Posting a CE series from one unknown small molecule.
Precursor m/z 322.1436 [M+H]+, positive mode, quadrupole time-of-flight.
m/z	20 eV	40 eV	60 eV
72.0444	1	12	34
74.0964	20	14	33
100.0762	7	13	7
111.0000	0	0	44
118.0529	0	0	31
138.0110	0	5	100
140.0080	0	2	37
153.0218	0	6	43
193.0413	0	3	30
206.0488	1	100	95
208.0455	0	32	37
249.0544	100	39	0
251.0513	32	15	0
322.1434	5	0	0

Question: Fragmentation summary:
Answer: 249.0544 C11H10ClN4O+; 206.0488 C10H9ClN3+; 111.0000 C6H4Cl+; 100.0762 C5H10NO+; 74.0964 C4H12N+; 72.0444 C3H6NO+
Question: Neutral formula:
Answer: C15H20ClN5O
Question: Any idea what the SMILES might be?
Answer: N(CC)(CC)C(=O)NCCc1nc(-c2ccc(Cl)cc2)n[nH]1
